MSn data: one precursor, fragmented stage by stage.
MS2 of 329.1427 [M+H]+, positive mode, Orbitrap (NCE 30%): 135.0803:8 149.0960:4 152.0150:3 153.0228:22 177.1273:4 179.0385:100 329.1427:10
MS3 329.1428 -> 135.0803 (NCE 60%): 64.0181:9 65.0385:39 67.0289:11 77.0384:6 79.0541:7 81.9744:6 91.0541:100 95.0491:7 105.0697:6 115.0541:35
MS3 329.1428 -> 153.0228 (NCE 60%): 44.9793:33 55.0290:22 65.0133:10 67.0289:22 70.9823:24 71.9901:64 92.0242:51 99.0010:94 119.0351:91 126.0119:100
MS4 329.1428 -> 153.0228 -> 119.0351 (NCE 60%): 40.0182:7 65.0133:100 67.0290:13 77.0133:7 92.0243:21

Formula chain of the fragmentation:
C17H21N4OS+ -(C8H10N4S)-> C9H11O+
C17H21N4OS+ -(C12H16O)-> C5H5N4S+ -(H2S)-> C5H3N4+
FORMULA	C17H20N4OS
SMILES	Cc1ccc(C(C)C)c(OCCSc2ncnc3nc[nH]c23)c1
